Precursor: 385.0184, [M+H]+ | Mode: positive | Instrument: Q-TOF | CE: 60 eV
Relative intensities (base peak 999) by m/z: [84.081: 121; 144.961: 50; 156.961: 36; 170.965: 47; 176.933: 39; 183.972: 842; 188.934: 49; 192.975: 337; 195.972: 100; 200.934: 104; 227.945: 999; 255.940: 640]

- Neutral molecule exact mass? 384.0102
- Which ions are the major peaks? 255.940 C10H4Cl2NOS+; 227.945 C9H4Cl2NS+; 192.975 C9H4ClNS+; 144.961 C6H3Cl2+; 84.081 C5H10N+
- Assign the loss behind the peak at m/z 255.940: C6H11NO2
- Do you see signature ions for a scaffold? 84.081 = tetrahydropyridinium (piperidine type)
- Proposed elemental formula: C16H14Cl2N2O3S
- Unsaturation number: 10
- Moieties: carboxylic acid; amide; benzene ring; piperidine; thiazole; aryl chloride
- Structure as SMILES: O=C(O)C1CCCCN1C(=O)c1csc(-c2ccc(Cl)c(Cl)c2)n1
